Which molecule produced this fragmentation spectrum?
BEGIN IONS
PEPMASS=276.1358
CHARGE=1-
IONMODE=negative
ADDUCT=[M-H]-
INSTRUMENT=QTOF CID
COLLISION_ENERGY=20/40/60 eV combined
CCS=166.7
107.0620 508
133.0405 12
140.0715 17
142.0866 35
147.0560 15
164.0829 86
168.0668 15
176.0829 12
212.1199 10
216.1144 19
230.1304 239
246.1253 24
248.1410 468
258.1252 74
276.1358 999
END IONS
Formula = C14H19N3O3
Smiles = C1CCN(CC(=O)Nc2cccnc2C)C(=O)C(O)C1
